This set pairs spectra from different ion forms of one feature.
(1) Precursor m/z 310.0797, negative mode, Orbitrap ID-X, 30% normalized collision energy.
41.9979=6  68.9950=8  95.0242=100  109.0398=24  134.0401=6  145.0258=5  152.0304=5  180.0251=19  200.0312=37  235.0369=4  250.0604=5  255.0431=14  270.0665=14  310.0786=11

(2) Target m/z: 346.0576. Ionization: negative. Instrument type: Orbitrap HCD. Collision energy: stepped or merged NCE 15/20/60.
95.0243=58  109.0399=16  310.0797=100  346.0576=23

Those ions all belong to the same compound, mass 311.0870 from 310.0797 as [M-H]-; 311.0882 from 346.0576 as [M+Cl]-.
FORMULA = C14H12F3N3O2
FRAGMENTS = from the [M-H]- precursor, 270.0665 C14H9FN3O2-, 255.0431 C13H6FN3O2-, 109.0398 C5H5N2O-, 95.0242 C4H3N2O-, 68.9950 CF3-
SMILES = COc1ncc(C(=O)NCc2ccccc2C(F)(F)F)cn1
NAME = 2-METHOXY-N-{[2-(TRIFLUOROMETHYL)PHENYL]METHYL}PYRIMIDINE-5-CARBOXAMIDE
